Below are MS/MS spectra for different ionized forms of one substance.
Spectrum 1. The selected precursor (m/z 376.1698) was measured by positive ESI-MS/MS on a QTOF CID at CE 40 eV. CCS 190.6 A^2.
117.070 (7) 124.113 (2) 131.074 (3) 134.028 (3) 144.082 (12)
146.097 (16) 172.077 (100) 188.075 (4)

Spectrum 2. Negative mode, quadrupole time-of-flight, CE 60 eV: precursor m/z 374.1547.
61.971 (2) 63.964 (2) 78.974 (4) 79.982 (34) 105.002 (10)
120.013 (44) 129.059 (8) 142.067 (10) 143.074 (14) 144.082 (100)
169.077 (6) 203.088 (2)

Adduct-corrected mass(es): 375.1625 from 376.1698 as [M+H]+, 375.1620 from 374.1547 as [M-H]-.
formula: C19H25N3O3S
fragments: from the [M+H]+ precursor, 188.075 C8H14NO2S+; 172.077 C11H10NO+; 146.097 C10H12N+; 144.082 C10H10N+; 134.028 C4H8NO2S+
smiles: Cc1ccc2[nH]c(C(=O)NC3CCCN(S(=O)(=O)C4CC4)C3)cc2c1C
